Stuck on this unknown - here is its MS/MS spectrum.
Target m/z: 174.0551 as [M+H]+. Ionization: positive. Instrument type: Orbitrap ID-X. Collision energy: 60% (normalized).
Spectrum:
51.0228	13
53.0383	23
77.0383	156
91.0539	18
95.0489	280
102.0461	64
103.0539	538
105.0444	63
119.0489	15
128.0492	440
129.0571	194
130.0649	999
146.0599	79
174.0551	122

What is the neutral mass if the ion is [M+H]+? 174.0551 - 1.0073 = 173.0478 Da.
5 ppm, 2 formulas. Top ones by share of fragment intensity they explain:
C10H7NO2 +0.8 ppm, 98%
C5H10F3NS -4.5 ppm, 0%
m/z 130.0649 -> C9H8N+ (from C10H7NO2); no match within C5H10F3NS.
Fragment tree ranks C10H7NO2 first (+0.8 ppm, RDBE 8).
Observed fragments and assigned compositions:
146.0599 C9H8NO+, loss of carbon monoxide (CO)
130.0649 C9H8N+, loss of carbon dioxide (CO2)
129.0571 C9H7N+, loss of CHO2
128.0492 C9H6N+, loss of formic acid (or H2O + CO) (CH2O2)
77.0383 C6H5+, loss of C4H3NO2; phenyl
Fragment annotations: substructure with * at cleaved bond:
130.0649 *c1ccc2ncccc2c1
129.0571 *c1ccc2ncccc2c1
128.0492 *c1ccc2ncccc2c1
Verdict: Quinoline-6-carboxylic acid, formula C10H7NO2, SMILES O=C(O)c1ccc2ncccc2c1.
